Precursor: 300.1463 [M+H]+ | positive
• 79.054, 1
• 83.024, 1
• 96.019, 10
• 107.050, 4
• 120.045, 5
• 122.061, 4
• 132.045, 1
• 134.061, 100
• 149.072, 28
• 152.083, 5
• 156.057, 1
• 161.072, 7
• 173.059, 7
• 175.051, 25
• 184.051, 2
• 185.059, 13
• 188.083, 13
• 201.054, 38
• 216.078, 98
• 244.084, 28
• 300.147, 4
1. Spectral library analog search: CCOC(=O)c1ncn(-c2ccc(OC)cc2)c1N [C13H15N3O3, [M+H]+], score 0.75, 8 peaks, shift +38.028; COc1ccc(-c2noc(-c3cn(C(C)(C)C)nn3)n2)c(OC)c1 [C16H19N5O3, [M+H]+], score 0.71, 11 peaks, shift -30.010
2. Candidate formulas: C15H17N5O2 (+2.7 ppm), C10H17F4N5O (+7.0 ppm), C12H23F2NO3S (+7.9 ppm), C8H22FN7S2 (+9.4 ppm); 25 CHNOPSFCl formulas within 10 ppm
3. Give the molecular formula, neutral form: C15H17N5O2
4. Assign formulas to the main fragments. 244.084 C11H10N5O2+; 175.051 C9H7N2O2+; 149.072 C8H9N2O+; 107.050 C7H7O+
5. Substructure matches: methoxy, benzene ring
6. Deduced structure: CC(C)(C)n1cc(-c2nc(-c3ccccc3OC)no2)nn1
7. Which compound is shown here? 5-(1-tert-butyl-1H-1,2,3-triazol-4-yl)-3-(2-methoxyphenyl)-1,2,4-oxadiazole
8. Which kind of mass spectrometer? Bruker timsTOF Pro 2
9. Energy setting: 20 eV
10. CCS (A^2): 170.9
